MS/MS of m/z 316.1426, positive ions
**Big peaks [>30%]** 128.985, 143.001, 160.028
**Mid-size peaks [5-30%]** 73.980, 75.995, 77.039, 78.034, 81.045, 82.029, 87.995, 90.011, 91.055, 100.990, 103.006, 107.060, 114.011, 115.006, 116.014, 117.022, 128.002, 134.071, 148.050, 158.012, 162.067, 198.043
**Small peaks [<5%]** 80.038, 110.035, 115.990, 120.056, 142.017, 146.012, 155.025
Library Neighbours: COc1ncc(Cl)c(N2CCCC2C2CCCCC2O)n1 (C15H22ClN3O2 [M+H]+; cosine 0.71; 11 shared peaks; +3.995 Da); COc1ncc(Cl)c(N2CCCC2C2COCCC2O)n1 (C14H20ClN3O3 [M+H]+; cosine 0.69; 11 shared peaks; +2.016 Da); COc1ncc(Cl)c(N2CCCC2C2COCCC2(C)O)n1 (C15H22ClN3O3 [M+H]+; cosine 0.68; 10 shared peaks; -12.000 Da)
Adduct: [M+H]+
Neutral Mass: 315.1350
Candidate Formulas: C14H22ClN3O3 (+1.1 ppm), C11H23ClFN3O4 (-2.5 ppm), C12H18F5N3O (-5.3 ppm); 36 CHNOPSFCl formulas within 10 ppm
Formula: C14H22ClN3O3
Fragments: 160.028 C5H7ClN3O+; 143.001 C5H4ClN2O+; 128.985 C4H2ClN2O+
Rdbe: 5
Smiles: CCOC1CC(O)(CNc2nc(OC)ncc2Cl)C1(C)C
Instrument: Bruker timsTOF Pro 2
Collision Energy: 60 eV
Ccs: 175.4
